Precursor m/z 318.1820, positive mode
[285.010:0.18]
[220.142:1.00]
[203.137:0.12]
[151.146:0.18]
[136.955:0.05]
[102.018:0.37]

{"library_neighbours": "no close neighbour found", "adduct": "[M+H]+", "neutral_mass": "317.1739", "candidate_formulas": "C12H26F3N3OS (-0.5 ppm), C17H23N3O3 (+2.5 ppm), C13H27F3NO2P (+5.0 ppm); 22 CHNOPSFCl formulas within 10 ppm", "formula": "C17H23N3O3", "fragments": "220.142 C12H18N3O+", "name": "1-(3-ethylpyridine-2-carbonyl)-4-(oxolane-2-carbonyl)piperazine", "smiles": "c1(C(=O)N2CCN(C(=O)C3CCCO3)CC2)ncccc1CC", "instrument": "Bruker timsTOF Pro 2", "collision_energy": "20 eV", "ccs": "247.9"}
